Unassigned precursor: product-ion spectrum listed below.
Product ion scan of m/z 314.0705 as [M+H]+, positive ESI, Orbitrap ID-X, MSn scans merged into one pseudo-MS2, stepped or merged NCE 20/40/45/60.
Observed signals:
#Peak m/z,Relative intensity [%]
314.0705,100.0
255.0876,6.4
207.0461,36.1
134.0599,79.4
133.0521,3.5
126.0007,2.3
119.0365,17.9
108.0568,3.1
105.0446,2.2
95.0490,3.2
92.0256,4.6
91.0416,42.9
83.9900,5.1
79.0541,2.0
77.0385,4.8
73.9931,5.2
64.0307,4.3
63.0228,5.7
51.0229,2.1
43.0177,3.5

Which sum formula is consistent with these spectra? C14H11N5O2S. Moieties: methoxy, benzene ring. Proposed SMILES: COc1ccc(-c2nnc3sc(-c4cnoc4C)nn23)cc1.
